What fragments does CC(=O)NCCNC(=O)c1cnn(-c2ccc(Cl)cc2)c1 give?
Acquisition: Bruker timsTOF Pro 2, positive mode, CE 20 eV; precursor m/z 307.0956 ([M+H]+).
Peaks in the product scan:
85.076 : 31, 86.060 : 6, 205.017 : 100, 247.075 : 8, 248.059 : 17,
249.068 : 5, 265.085 : 6, 307.096 : 5
